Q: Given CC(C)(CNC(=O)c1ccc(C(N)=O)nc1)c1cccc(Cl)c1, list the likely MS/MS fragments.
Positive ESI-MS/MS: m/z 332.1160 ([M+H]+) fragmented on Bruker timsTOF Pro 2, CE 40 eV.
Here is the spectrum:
strong (>30%): 125.0156 [C7H6Cl+] 167.0628 [C10H12Cl+]
medium (5-30%): 153.0466 [C9H10Cl+] 187.0178 210.0687 [C11H13ClNO+] 230.0733 258.0682 [C15H13ClNO+]
Collision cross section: 180.9
